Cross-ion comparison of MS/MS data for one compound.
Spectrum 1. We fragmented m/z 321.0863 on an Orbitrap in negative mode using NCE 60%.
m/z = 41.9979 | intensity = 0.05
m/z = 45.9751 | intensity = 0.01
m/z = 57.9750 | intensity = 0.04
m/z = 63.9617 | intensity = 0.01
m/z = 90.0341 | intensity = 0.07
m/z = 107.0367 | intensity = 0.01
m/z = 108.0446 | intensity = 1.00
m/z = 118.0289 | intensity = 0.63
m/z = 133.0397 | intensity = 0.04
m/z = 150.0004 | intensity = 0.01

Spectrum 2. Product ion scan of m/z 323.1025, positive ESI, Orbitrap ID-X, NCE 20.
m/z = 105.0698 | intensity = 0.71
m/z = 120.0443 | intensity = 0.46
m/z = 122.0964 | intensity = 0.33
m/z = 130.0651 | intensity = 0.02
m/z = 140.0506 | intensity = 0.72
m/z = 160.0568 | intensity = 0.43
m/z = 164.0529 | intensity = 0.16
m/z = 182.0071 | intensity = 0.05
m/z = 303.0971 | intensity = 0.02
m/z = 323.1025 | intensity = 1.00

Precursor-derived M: 322.0936 from 321.0863 as [M-H]-; 322.0952 from 323.1025 as [M+H]+.
{"formula": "C16H16F2N2OS", "fragments": "from the [M-H]- precursor, 118.0289 C7H4NO-; 108.0446 C6H6NO-; 90.0341 C6H4N-; 57.9750 CNS-", "smiles": "FC(F)Oc1ccccc1NC(=S)NCCc1ccccc1"}
